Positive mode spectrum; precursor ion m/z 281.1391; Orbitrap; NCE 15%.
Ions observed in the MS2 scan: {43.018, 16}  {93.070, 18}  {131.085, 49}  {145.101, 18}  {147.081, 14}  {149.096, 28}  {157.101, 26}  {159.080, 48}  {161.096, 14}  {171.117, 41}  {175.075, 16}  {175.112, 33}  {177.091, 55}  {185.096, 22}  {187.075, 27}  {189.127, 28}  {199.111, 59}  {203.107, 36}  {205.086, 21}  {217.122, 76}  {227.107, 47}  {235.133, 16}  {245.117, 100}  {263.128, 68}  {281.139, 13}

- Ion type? [M+H]+
- Give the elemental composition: C15H20O5
- Chemotaxonomic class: Lipids and lipid-like molecules > Prenol lipids
- Any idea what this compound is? Artemisitene
- Write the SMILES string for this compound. C=C1C(=O)OC2OC3(C)CCC4C(C)CCC1C24OO3
- Genus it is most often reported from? Artemisia
